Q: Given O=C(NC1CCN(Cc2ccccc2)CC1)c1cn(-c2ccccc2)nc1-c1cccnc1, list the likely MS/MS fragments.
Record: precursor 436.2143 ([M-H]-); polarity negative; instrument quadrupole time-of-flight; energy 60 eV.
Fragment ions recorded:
116.0504:701[C8H6N-] 143.0619:999[C9H7N2-] 220.0916:218 220.0974:40
Collision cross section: 223.3
